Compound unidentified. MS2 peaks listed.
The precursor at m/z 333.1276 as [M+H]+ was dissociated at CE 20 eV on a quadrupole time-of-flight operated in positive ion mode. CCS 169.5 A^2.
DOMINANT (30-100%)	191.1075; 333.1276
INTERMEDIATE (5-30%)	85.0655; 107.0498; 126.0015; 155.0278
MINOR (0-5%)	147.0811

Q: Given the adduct [M+H]+, what is the neutral mass? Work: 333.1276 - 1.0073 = 332.1203 Da.
Accurate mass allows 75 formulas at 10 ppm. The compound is C17H20N2O3S (+2.6 ppm, 9 rings plus double bonds).
Product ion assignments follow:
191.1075 C12H15O2+, loss of C5H6N2OS
155.0278 C6H7N2OS+, loss of C11H14O2
126.0015 C5H4NOS+, loss of C12H17NO2
107.0498 C7H7O+, loss of C10H14N2O2S; hydroxybenzyl
85.0655 C5H9O+, loss of C12H12N2O2S
Answer: C17H20N2O3S, Cc1ncsc1C(=O)NCc1ccc(OCC2CCCO2)cc1
